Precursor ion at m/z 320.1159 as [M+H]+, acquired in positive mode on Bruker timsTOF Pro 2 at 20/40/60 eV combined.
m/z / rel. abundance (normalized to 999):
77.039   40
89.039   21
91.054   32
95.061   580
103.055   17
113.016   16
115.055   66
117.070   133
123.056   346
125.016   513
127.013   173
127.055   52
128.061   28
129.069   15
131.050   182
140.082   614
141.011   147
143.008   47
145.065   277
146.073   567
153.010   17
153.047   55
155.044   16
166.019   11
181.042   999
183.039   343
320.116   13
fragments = 181.042 C10H10ClO+, 140.082 C6H10N3O+, 125.016 C7H6Cl+, 123.056 C6H7N2O+, 95.061 C5H7N2+
formula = C16H18ClN3O2
rdbe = 9
smiles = n1[nH]c(C)cc1CC(=O)NC1CCCOc2cc(Cl)ccc21
